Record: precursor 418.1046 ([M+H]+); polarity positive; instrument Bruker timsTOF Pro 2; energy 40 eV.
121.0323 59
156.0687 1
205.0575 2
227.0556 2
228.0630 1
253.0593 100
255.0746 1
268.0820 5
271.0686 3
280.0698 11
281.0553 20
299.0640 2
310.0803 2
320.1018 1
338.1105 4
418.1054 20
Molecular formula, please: C17H18F3N3O4S. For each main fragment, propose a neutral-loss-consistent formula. 338.1105 C16H15F3N3O2+; 280.0698 C13H9F3N3O+; 253.0593 C12H8F3N2O+; 121.0323 C4H9O2S+. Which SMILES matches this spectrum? Cc1cc(=O)c(C(=O)NCCCS(C)(=O)=O)nn1-c1cccc(C(F)(F)F)c1. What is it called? N-(3-methanesulfonylpropyl)-6-methyl-4-oxo-1-[3-(trifluoromethyl)phenyl]-1,4-dihydropyridazine-3-carboxamide.
